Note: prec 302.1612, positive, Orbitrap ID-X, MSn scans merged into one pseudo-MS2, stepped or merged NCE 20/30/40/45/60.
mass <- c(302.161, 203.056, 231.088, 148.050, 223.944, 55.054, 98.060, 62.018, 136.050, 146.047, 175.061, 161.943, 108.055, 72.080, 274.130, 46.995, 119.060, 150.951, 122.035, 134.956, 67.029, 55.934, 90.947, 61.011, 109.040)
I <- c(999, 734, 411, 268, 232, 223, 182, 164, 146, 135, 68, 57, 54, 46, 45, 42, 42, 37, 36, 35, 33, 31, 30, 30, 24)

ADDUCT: [M+H]+
FORMULA: C15H19N5O2
FRAGMENTS: 231.088 C11H11N4O2+; 203.056 C9H7N4O2+; 148.050 C7H6N3O+
NEUTRAL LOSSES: C4H9N (pyrrolidine) to 231.088
SMILES: CCOc1ccc(-n2ncc(C(=O)N3CCCC3)c2C)nn1
